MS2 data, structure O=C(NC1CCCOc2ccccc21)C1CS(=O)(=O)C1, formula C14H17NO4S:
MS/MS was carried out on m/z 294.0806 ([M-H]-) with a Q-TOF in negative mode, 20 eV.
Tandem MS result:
63.9633 16 O2S-
66.0002 2 C3NO-
93.0346 4 C6H5O-
98.9797 23 C3HNOS-
105.0009 10 C3H5O2S-
186.0935 39 C12H12NO-
230.1175 3 C14H16NO2-
246.0595 83 C13H12NO2S-
264.0718 9 C13H14NO3S-
294.0804 100 C14H16NO4S-
